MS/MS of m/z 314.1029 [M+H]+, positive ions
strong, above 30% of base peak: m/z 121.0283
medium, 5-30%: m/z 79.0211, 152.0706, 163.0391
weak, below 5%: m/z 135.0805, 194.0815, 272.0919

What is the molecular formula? C17H15NO5
Proposed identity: Parcetasal
Q: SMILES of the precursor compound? CC(=O)Nc1ccc(OC2(C)OC(=O)c3ccccc3O2)cc1
Instrument: Orbitrap ID-X
Which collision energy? NCE 20
